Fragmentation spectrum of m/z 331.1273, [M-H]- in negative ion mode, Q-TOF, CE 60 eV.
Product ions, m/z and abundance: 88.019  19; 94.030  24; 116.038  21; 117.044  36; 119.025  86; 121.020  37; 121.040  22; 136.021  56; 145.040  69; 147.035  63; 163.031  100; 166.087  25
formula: C15H19F3N2O3
smiles: C(NC(=O)C1CCCOC1C)c1ccncc1OCC(F)(F)F
